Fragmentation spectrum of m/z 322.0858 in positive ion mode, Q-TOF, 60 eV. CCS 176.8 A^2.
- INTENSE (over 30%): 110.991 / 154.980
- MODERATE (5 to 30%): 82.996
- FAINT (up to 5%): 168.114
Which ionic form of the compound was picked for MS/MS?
[M+H]+
Candidate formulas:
C14H15N3O4S (+0.6 ppm), C18H7N7 (+6.9 ppm), C10H15N3O9 (-7.2 ppm), C8H20ClN3O6S (+7.4 ppm), C17H17ClFNS (+9.6 ppm); 72 CHNOPSFCl formulas within 10 ppm
What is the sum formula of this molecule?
C14H15N3O4S
Canonical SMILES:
Cc1noc(C2CCN(C(=O)c3ccc(C(=O)O)s3)CC2)n1
